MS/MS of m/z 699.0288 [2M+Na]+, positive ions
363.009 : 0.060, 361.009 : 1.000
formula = C14H11FN2O3S2
instrument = Bruker timsTOF Pro 2
collision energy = stepped 20/40/60 eV
ccs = 235.7
